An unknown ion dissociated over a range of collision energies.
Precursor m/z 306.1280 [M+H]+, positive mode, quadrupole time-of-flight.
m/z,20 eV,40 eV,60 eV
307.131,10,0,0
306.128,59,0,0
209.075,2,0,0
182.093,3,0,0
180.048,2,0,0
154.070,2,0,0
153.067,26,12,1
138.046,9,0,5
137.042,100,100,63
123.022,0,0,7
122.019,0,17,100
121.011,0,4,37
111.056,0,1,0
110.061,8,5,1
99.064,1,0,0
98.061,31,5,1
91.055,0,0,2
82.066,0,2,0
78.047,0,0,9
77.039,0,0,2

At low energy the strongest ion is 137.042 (C8H9S+), but at high energy 122.019 (C7H6S+) outgrows it.
1. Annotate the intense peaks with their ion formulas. 153.067 C7H9N2O2+, 137.042 C8H9S+, 122.019 C7H6S+, 121.011 C7H5S+, 98.061 C5H8NO+
2. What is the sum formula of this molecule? C15H19N3O2S
3. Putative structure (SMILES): CSc1ccc(CNC(=O)NCc2c(C)noc2C)cc1
